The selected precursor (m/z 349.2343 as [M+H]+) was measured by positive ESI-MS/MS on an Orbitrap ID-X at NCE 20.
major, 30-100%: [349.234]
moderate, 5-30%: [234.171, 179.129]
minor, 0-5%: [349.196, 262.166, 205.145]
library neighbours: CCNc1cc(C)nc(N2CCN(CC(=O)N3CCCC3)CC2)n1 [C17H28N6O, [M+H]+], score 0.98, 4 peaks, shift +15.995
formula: C17H28N6O2
fragments: 234.171 C12H20N5+; 179.129 C9H15N4+
smiles: Cc1cc(N(C)C)nc(N2CCN(CC(=O)N3CCOCC3)CC2)n1
